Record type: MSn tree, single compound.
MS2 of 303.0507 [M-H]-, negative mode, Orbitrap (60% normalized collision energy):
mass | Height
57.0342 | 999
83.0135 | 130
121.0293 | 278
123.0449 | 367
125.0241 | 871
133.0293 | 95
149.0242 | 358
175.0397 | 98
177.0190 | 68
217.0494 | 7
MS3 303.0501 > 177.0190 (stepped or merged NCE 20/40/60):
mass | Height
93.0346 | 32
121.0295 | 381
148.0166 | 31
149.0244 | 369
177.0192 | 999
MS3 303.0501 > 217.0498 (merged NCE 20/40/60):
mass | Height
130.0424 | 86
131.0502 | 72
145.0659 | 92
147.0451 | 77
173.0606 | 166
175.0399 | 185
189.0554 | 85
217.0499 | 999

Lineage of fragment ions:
C15H11O7- -(C6H6O3)-> C9H5O4-
C15H11O7- -(C3H2O3)-> C12H9O4-
- Based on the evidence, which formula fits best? C15H12O7
- Canonical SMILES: c1(O)cc(O)c2c(c1)OC(c1c(O)cccc1O)C(O)C2=O
- Isolated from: Scutellaria baicalensis, Scutellaria rehderiana, Scutellaria amoena
